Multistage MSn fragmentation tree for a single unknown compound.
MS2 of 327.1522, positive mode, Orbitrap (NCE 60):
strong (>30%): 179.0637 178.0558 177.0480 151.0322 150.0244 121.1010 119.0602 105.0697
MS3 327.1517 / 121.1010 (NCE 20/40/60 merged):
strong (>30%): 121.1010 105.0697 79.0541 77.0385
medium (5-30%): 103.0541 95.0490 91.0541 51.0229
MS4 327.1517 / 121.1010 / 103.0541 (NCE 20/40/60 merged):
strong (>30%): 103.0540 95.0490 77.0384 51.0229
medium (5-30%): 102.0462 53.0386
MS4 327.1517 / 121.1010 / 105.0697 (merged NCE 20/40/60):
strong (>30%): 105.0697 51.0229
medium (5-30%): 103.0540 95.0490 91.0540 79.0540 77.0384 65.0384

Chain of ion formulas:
C19H23N2OS+, minus C10H10N2OS gives C9H13+, minus CH6 gives C8H7+
C19H23N2OS+, minus C10H10N2OS gives C9H13+, minus CH4 gives C8H9+
- Which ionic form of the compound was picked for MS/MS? [M+H]+
- Formula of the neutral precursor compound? C19H22N2OS
- Annotation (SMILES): c1(OCCSc2nc3ccccc3n2CC)ccc(C)c(C)c1
